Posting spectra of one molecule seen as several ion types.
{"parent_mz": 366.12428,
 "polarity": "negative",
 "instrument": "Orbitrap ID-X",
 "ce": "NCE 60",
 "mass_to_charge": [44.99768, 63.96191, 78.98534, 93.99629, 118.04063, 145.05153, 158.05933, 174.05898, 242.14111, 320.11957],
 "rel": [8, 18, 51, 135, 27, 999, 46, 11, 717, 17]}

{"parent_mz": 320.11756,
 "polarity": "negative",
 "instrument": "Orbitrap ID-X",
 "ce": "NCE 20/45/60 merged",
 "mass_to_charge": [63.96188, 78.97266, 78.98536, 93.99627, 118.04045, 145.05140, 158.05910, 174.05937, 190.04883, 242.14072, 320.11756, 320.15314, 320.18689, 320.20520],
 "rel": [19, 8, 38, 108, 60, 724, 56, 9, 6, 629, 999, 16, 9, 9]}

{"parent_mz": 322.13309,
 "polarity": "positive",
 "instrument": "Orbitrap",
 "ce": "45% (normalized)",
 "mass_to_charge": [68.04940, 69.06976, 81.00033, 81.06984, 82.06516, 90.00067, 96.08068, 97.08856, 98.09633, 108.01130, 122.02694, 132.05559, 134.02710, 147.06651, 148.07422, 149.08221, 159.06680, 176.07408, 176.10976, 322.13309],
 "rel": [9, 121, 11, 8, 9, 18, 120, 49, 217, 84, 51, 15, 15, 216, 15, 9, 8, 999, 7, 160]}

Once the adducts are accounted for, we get 321.1261 from 366.12428 as [M+HCOO]-, 321.1248 from 320.11756 as [M-H]-, 321.1258 from 322.13309 as [M+H]+.
formula	C14H19N5O2S
fragments	from the [M+H]+ precursor, 176.07408 C7H14NO2S+; 147.06651 C7H7N4+; 98.09633 C6H12N+; 96.08068 C6H10N+; 69.06976 C5H9+
smiles	CS(=O)(=O)N1CCC(CNc2ncnc3cnccc23)CC1
